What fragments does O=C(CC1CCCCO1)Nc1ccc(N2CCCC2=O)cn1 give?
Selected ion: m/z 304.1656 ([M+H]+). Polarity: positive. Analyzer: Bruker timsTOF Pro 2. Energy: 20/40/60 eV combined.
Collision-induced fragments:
mz | Height
178.0987 | 1.00
304.1673 | 0.63
161.0717 | 0.13
204.0775 | 0.08
85.0655 | 0.08
202.0983 | 0.03
